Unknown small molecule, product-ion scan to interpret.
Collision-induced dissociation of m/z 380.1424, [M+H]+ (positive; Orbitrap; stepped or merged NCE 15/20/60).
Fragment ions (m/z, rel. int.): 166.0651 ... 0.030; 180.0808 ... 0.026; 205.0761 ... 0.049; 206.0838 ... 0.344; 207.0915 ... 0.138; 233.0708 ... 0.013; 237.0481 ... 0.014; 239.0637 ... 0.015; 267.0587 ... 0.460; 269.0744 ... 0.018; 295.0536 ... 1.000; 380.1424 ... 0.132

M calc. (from [M+H]+): 380.1424 - 1.0073 = 379.1351 Da
Note: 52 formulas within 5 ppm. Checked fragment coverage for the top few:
C11H19F2N9O2S +0.2 ppm, 100%
C21H21N3O2S -0.9 ppm, 100%
C12H23FN7O2PS -1.1 ppm, 99%
Equal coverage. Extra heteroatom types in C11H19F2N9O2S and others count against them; C21H21N3O2S stands (-0.9 ppm, RDBE 13).
Interpretation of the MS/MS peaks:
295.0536 C16H11N2O2S+, loss of C5H11N
267.0587 C15H11N2OS+, loss of C6H11NO
205.0761 C14H9N2+, loss of C7H13NO2S
Annotated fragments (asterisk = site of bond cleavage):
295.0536 *C(=O)CSc1nccn(-c2cccc3ccccc23)c1=O
267.0587 *CSc1nccn(-c2cccc3ccccc23)c1=O
Assigned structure O=C(CSc1nccn(-c2cccc3ccccc23)c1=O)NC1CCCC1; molecular formula C21H21N3O2S.
